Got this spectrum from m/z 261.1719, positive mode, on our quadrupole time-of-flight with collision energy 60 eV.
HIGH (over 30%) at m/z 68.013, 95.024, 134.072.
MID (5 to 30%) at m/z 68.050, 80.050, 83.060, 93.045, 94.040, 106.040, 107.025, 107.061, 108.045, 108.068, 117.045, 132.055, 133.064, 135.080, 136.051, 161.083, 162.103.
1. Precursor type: [M+H]+
2. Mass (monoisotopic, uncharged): 260.1637
3. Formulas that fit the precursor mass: C11H21FN4O2 (-0.9 ppm), C14H20N4O (+3.5 ppm), C14H28S2 (+5.3 ppm), C13H24O5 (+8.6 ppm), C7H17FN10 (+9.4 ppm); 9 CHNOPSFCl formulas within 10 ppm
4. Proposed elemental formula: C14H20N4O
5. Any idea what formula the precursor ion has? C14H21N4O+
6. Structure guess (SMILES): CC(C)N(C(=O)c1cnc(C2CC2)nc1N)C1CC1
7. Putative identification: 4-amino-N,2-dicyclopropyl-N-(propan-2-yl)pyrimidine-5-carboxamide
